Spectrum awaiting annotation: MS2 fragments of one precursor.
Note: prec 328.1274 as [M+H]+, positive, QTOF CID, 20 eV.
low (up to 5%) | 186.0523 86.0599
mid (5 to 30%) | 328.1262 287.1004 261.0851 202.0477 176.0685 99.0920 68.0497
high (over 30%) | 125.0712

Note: [M+H]+ assumed; M = 328.1274 - 1.0073 = 327.1201 Da.
Formula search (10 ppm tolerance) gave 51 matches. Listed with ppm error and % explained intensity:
C15H16F3N3O2 +2.0 ppm, 100%
C13H13N9O2 +2.8 ppm, 100%
C17H17N3O4 -5.4 ppm, 100%
C12H17N5O6 +6.8 ppm, 100%
Both C15H16F3N3O2 and C13H13N9O2 account for the product ions equally. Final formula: C15H16F3N3O2 (+2.0 ppm, RDBE 8).
Which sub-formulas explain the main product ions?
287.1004 C13H14F3N2O2+, loss of C2H3N
176.0685 C8H9F3N+, loss of C7H8N2O2
125.0712 C6H9N2O+, loss of C9H8F3NO
99.0920 C5H11N2+, loss of C10H6F3NO2
68.0497 C4H6N+, loss of C11H11F3N2O2
Explained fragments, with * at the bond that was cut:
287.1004 *C(C)N(C)C(=O)C(=O)Nc1cccc(CC(F)(F)F)c1
176.0685 *Nc1cccc(CC(F)(F)F)c1
125.0712 *C(=O)N(C)C(C)CC#N
99.0920 *N(C)C(C)CC#N
Everything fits CC(CC#N)N(C)C(=O)C(=O)Nc1cccc(CC(F)(F)F)c1, a C15H16F3N3O2 molecule.
